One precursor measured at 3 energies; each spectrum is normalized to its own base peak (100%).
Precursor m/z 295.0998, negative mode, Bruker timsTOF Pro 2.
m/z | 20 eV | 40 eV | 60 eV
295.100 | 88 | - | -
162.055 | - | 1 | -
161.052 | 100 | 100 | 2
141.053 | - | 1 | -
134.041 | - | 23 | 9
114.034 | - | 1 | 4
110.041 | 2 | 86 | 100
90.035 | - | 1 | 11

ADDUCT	[M-H]-
FRAGMENTS	161.052 C9H6FN2-; 90.035 C6H4N-
FORMULA	C16H13FN4O
SMILES	Cc1cncc(NC(=O)c2ccn(-c3ccc(F)cc3)n2)c1
NAME	1-(4-fluorophenyl)-N-(5-methylpyridin-3-yl)-1H-pyrazole-3-carboxamide
